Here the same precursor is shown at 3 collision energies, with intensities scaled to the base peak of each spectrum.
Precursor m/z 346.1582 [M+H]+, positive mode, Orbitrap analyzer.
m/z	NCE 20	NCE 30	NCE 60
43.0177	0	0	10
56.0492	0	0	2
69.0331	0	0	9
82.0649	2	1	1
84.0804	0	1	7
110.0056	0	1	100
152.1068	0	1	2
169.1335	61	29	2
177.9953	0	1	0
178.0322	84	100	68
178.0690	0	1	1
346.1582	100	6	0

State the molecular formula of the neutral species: C18H23N3O2S
Inferred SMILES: Cc1oc(-c2ccsc2)nc1CN1CCC(N2CCCC2=O)CC1
